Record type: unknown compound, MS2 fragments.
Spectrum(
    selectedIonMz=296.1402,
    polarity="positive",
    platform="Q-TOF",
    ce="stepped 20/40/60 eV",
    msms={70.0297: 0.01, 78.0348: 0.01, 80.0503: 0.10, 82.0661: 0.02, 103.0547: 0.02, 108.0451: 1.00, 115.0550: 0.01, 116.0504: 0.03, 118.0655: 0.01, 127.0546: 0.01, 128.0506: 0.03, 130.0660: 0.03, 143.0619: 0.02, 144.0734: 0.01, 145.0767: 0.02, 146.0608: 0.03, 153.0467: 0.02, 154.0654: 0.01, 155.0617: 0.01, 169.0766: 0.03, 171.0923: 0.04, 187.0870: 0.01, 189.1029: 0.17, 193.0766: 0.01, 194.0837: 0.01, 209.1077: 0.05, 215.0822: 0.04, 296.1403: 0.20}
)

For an [M+H]+ ion, the uncharged species has mass 296.1402 - 1.0073 = 295.1329 Da.
Mass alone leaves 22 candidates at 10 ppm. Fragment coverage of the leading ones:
C8H19FN7O2P +2.5 ppm, 94%
C17H17N3O2 +2.9 ppm, 99%
C12H18ClN7 +5.8 ppm, 91%
C10H14FN9O +8.1 ppm, 99%
C14H21N3O2S -8.6 ppm, 90%
Candidate C17H17N3O2 preferred (+2.9 ppm, RDBE 11); candidates such as C10H14FN9O achieve the same coverage only with more heteroatom kinds.
Candidate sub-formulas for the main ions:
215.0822 C12H11N2O2+, loss of C5H7N
209.1077 C14H13N2+, loss of C3H5NO2
189.1029 C11H13N2O+, loss of C6H5NO
108.0451 C6H6NO+, loss of C11H12N2O
80.0503 C5H6N+, loss of C12H12N2O2
The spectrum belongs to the C17H17N3O2 compound Cc1cc[nH]c1C(=O)N1CCOC(c2cccc(C#N)c2)C1.
